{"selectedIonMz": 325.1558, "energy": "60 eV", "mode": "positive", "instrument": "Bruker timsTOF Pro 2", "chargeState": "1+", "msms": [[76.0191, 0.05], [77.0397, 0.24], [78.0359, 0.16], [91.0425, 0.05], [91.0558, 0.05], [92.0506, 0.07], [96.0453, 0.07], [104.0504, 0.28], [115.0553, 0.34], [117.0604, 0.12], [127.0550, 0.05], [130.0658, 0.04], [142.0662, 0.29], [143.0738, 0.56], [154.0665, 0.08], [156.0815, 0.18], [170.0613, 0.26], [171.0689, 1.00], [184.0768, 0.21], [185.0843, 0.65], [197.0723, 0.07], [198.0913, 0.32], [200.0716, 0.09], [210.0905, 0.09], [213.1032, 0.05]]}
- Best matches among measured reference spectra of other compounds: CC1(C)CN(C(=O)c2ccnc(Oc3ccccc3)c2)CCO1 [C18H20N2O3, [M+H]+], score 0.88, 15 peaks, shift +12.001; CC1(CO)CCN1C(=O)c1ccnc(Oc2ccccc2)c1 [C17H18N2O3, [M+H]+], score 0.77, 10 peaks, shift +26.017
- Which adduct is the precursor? [M+H]+
- Formula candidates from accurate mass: C19H20N2O3 (+3.5 ppm), C9H18F6N6 (-3.7 ppm), C19H20F4 (-4.9 ppm); 41 CHNOPSFCl formulas within 10 ppm
- What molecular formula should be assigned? C19H20N2O3
- What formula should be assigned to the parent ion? C19H21N2O3+
- Marker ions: 77.0397 = phenyl
- Which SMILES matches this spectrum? O=C(c1ccnc(Oc2ccccc2)c1)N1CCOCC1C1CC1
